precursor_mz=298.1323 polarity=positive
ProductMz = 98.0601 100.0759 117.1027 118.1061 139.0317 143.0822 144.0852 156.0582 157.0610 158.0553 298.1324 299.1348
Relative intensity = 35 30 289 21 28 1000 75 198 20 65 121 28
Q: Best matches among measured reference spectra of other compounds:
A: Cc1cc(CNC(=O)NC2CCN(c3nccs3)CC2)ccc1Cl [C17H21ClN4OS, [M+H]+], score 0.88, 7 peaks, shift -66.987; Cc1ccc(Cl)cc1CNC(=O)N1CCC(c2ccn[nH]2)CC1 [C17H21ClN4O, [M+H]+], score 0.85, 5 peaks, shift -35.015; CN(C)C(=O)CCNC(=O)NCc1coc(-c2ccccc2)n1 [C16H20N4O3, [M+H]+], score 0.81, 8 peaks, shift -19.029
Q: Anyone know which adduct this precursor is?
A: [M+H]+
Q: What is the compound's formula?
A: C14H20ClN3O2
Q: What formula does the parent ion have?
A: C14H21ClN3O2+
Q: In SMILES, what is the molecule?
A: c1ccc(Cl)cc1CCNC(=O)NCC1CNCCO1
Q: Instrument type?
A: Bruker timsTOF Pro 2
Q: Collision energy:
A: 20 eV
Q: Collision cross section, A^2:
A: 159.7
